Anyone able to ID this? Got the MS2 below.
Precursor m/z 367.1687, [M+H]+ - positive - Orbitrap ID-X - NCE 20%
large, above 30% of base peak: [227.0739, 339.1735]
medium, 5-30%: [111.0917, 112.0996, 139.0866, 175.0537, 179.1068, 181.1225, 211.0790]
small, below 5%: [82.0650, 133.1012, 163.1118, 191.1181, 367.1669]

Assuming [M+H]+, what neutral mass results? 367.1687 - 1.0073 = 366.1614 Da.
Of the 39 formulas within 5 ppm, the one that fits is C18H26N2O4S (+0.3 ppm, RDBE 7).
Annotated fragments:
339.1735 C17H27N2O3S+, loss of carbon monoxide (CO)
227.0739 C11H15O3S+, loss of C7H12N2O
211.0790 C11H15O2S+, loss of C7H12N2O2
175.0537 C6H11N2O2S+, loss of C12H16O2
139.0866 C7H11N2O+, loss of C11H16O3S
112.0996 C6H12N2+, loss of C12H15O4S
111.0917 C6H11N2+, loss of C12H16O4S
Proposed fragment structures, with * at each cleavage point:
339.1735 *CN(CCN(*)C1CC1)S(=O)(=O)c1cc(C(C)C)c(OC)cc1C
227.0739 *S(=O)(=O)c1cc(C(C)C)c(OC)cc1C
139.0866 *N1CCN(C2CC2)C(=O)C1
The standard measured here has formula C18H26N2O4S and structure COc1cc(C)c(S(=O)(=O)N2CCN(C3CC3)C(=O)C2)cc1C(C)C.
